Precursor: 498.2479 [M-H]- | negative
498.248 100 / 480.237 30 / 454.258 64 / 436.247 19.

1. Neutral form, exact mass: 499.2570
2. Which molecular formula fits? C28H37NO7
3. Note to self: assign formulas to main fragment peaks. 480.237 C28H34NO6-, 454.258 C27H36NO5-, 436.247 C27H34NO4-
4. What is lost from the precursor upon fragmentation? H2O (water) to 480.237, CO2 (carbon dioxide) to 454.258
5. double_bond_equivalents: 11
6. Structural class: Organic acids and derivatives > Carboxylic acids and derivatives > Amino acids, peptides, and analogues
7. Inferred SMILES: CC(C)=CCCC(C)=CCCC(C)=CCc1c(O)cc2c(c1O)CN(C(CCC(=O)O)C(=O)O)C2=O
8. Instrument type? Orbitrap ID-X
9. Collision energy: NCE 20
